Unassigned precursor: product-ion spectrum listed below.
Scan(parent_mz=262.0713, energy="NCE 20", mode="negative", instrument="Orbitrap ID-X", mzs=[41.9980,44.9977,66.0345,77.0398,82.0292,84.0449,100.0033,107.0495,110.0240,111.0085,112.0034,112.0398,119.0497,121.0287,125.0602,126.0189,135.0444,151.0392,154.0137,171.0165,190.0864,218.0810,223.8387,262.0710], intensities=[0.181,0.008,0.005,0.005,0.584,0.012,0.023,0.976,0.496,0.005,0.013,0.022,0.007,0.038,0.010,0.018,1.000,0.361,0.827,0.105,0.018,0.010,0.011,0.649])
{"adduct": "[M-H]-", "neutral_mass": "263.0794", "precursor_ion": "C13H12NO5-", "fragments": "171.0165 C6H5NO5-, 154.0137 C6H4NO4-, 135.0444 C8H7O2-, 110.0240 C5H4NO2-, 107.0495 C7H7O-, 82.0292 C4H4NO-, 41.9980 CNO-", "diagnostic_ions": "41.9980 = cyanate", "formula": "C13H13NO5", "rdbe": "8", "groups": "carboxylic acid, imide, carbamate, benzene ring", "smiles": "O=C(O)C1CCC(=O)N1C(=O)OCc1ccccc1"}
